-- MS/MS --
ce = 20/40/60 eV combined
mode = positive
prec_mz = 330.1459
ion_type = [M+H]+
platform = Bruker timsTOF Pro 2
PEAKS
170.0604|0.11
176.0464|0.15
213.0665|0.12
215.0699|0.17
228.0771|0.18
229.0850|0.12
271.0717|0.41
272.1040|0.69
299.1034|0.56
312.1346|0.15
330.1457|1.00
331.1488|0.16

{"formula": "C17H19N3O4", "smiles": "Cc1cc(-c2cc(C(=O)NCCCO)c3c(C)noc3n2)c(C)o1"}
